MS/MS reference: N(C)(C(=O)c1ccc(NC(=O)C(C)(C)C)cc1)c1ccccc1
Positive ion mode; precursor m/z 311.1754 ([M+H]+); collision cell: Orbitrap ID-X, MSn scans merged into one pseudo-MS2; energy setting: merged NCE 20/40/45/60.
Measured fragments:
s, >30% | 57.0698, 65.0385, 121.0283, 204.1020, 311.1753
m, 5-30% | 51.0229, 77.0385, 95.0490, 106.0650, 120.0442, 121.0394, 134.0599
